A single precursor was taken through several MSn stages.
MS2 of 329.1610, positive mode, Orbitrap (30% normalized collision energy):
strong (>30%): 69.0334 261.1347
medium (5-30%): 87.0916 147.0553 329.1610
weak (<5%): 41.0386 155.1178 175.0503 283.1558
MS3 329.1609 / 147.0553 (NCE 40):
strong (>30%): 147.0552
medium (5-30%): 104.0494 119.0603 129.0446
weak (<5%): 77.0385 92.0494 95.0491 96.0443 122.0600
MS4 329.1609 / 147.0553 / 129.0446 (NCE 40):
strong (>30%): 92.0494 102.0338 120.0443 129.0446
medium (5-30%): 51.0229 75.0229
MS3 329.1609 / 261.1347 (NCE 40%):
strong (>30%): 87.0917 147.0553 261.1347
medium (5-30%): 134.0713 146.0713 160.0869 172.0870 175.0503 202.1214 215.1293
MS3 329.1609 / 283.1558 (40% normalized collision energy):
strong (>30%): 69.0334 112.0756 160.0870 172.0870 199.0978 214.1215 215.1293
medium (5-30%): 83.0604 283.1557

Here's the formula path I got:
C17H21N4O3+, minus C9H14N2O2 gives C8H7N2O+, minus H2O gives C8H5N2+
C17H21N4O3+, minus C4H4O gives C13H17N4O2+
C17H21N4O3+, minus CH2O2 gives C16H19N4O+
Q: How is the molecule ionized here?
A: [M+H]+
Q: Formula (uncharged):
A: C17H20N4O3
Q: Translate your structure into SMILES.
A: O=C1CC(C(=O)N2CCN(C(=O)C3CC3)CC2)c2cccnc2N1
